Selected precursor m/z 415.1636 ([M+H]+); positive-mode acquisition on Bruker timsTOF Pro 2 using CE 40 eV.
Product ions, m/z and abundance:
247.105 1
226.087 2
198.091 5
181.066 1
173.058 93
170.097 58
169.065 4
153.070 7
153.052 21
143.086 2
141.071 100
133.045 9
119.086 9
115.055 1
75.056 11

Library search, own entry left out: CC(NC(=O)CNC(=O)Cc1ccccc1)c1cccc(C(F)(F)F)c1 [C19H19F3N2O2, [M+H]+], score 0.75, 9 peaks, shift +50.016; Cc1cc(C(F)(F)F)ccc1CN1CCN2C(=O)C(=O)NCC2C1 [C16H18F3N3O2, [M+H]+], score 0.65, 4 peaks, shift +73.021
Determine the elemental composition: C23H21F3N2O2
Determine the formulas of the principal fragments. 198.091 C13H12NO+; 173.058 C9H8F3+; 169.065 C12H9O+; 153.070 C12H9+; 133.045 C9H6F+; 75.056 C2H7N2O+
Structural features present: amide; benzene ring; trifluoromethyl
What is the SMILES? FC(F)(F)c1cccc(C(C)NC(=O)CNC(=O)Cc2cccc3ccccc23)c1
Exam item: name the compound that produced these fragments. 2-[2-(naphthalen-1-yl)acetamido]-N-{1-[3-(trifluoromethyl)phenyl]ethyl}acetamide
